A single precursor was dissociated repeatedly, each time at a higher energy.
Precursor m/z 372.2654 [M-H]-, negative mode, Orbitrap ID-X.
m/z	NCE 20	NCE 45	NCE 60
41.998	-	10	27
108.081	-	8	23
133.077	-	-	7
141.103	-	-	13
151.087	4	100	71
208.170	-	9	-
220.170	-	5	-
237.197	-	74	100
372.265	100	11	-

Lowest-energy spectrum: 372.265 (C22H34N3O2-) on top. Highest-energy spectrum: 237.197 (C14H25N2O-) on top.
1. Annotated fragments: 237.197 C14H25N2O-; 151.087 C8H11N2O-; 141.103 C7H13N2O-; 108.081 C7H10N-; 41.998 CNO-
2. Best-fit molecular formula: C22H35N3O2
3. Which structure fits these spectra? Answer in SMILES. C1(CC(=O)NC2CCCCCC2)CCN(C(=O)c2[nH]c(C)c(C)c2C)CC1
